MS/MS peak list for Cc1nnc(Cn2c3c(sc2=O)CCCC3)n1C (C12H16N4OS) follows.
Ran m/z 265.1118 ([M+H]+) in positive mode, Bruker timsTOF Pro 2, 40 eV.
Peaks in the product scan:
strong (>30%): 111.0793 110.0716 [C5H8N3+]
medium (5-30%): 140.0533 [C7H10NS+]
weak (<5%): 96.0559 [C4H6N3+] 98.0717 [C4H8N3+]
Ion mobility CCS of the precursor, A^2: 160.6
